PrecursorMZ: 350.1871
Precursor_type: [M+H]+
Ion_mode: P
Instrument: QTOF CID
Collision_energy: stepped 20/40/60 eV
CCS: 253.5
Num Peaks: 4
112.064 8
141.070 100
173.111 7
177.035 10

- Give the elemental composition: C21H23N3O2
- Which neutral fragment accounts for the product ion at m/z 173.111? C10H11NO2
- Propose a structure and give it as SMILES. C1CCN(C(=O)NCc2ccc(-c3ccccc3C#N)cc2)CC1CO
- Annotated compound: N-({2'-cyano-[1,1'-biphenyl]-4-yl}methyl)-3-(hydroxymethyl)piperidine-1-carboxamide
